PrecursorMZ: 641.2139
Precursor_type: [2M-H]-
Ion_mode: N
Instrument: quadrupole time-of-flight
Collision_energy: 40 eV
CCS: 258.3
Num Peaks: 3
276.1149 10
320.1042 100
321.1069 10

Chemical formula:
C18H15N3O3
Fragment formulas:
320.1042 C18H14N3O3-; 276.1149 C17H14N3O-
Give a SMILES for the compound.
O=C(O)C1CC1C(=O)Nc1cccc(-c2nc3ccccc3[nH]2)c1
